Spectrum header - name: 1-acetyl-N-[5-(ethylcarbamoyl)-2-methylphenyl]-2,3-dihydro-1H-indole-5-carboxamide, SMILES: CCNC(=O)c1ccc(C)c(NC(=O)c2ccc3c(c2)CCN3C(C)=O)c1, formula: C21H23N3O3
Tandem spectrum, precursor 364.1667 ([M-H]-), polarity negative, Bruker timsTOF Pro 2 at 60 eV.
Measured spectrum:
302.1306 100
132.0451 93
231.0919 58
116.0500 40
131.0380 17
203.0821 12
177.1032 8
118.0658 8
320.1423 7
275.1193 6
274.1142 6
160.0776 5
106.0682 4
303.1251 4
249.1019 4
276.1254 3
CCS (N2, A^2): 202.4
